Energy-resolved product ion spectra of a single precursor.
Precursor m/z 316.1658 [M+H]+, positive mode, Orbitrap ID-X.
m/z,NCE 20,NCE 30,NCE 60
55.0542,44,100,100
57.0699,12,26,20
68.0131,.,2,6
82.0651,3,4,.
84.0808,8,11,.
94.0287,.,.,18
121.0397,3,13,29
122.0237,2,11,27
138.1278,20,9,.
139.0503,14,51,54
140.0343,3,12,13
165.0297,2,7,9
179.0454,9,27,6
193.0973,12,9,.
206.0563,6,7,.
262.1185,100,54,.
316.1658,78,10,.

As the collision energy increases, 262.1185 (C13H16N3O3+) gives way to 55.0542 (C4H7+) as the dominant ion.
Q: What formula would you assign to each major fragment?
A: 262.1185 C13H16N3O3+, 193.0973 C10H13N2O2+, 139.0503 C6H7N2O2+, 122.0237 C6H4NO2+, 121.0397 C6H5N2O+, 94.0287 C5H4NO+, 84.0808 C5H10N+, 57.0699 C4H9+
Q: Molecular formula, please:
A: C17H21N3O3
Q: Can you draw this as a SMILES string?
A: c1(OCC2CC2)cc(C(=O)Nc2cc(C(C)(C)C)no2)ccn1
